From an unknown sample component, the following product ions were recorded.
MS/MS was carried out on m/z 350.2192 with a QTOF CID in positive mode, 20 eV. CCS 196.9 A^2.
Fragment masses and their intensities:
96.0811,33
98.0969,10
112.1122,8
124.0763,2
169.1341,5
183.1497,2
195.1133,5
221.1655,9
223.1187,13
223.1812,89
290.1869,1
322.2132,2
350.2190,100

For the [M+H]+ case the neutral comes to 350.2192 - 1.0073 = 349.2119 Da.
Considering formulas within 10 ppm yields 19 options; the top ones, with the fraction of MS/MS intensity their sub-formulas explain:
C17H27N5O3 +1.5 ppm, 100%
C12H28ClN9O +4.0 ppm, 100%
C15H26F3N5O +8.5 ppm, 100%
Parsimony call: C17H27N5O3 (+1.5 ppm, RDBE 7) beats C12H28ClN9O, which covers the fragments equally but needs more heteroatom kinds.
Which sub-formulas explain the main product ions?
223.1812 C13H23N2O+, loss of C4H5N3O2
223.1187 C10H15N4O2+, loss of C7H13NO
221.1655 C13H21N2O+, loss of C4H7N3O2
98.0969 C6H12N+, loss of C11H16N4O3
96.0811 C6H10N+, loss of C11H18N4O3
Observed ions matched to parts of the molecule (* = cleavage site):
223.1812 *C1CCN(CC(=O)N2CCC(C)CC2)CC1
223.1187 *CN1CCC(n2cc(C(=O)OC)nn2)CC1
221.1655 *C1CCN(CC(=O)N2CCC(C)CC2)CC1
98.0969 *N1CCC(C)CC1
So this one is methyl 1-{1-[2-(4-methylpiperidin-1-yl)-2-oxoethyl]piperidin-4-yl}-1H-1,2,3-triazole-4-carboxylate, C17H27N5O3, with SMILES COC(=O)c1cn(C2CCN(CC(=O)N3CCC(C)CC3)CC2)nn1.
